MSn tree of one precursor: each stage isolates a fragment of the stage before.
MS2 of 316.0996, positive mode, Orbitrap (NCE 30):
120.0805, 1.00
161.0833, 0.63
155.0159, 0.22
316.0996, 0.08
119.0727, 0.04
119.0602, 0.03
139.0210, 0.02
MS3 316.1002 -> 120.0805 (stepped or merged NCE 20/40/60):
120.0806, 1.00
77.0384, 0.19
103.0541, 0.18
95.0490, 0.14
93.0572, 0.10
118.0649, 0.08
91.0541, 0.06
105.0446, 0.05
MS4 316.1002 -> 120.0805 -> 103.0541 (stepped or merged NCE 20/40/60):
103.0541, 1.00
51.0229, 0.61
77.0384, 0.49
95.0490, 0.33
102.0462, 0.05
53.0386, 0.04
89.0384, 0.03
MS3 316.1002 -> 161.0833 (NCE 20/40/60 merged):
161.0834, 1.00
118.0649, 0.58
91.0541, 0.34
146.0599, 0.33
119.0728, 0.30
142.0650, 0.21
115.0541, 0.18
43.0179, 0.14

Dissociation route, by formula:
C17H18NO3S+ -(C9H8O3S)-> C8H10N+ -(H3N)-> C8H7+
C17H18NO3S+ -(C7H7O2S)-> C10H11NO+
PRECURSOR_TYPE: [M+H]+
MolecularFormula: C17H17NO3S
Known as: 1-(2,3-dihydro-1H-indol-1-yl)-2-[(4-methylphenyl)sulfonyl]ethanone
Structure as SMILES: Cc1ccc(S(=O)(=O)CC(=O)N2CCc3ccccc32)cc1
